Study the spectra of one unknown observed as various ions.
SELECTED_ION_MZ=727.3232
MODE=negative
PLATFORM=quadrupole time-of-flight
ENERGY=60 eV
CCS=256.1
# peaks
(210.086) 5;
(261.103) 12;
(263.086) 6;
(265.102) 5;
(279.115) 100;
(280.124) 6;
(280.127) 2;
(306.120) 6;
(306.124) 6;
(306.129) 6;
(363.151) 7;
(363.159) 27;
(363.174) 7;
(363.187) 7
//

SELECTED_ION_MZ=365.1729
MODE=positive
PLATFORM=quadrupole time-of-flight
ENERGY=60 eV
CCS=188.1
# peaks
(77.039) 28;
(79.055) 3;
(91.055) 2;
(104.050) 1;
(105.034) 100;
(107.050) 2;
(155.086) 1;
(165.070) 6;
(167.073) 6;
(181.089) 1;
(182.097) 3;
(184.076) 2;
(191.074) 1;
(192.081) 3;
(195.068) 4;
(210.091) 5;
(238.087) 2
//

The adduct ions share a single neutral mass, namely 364.1652 from 727.3232 as [2M-H]-, 364.1656 from 365.1729 as [M+H]+.
Which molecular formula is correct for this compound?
C19H20N6O2
MS2 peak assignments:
from the [2M-H]- precursor, 363.159 C19H19N6O2-, 279.115 C17H15N2O2-, 261.103 C17H13N2O-
Propose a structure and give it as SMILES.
Cc1ccc(C(=O)NC(C)c2nnnn2C)cc1NC(=O)c1ccccc1
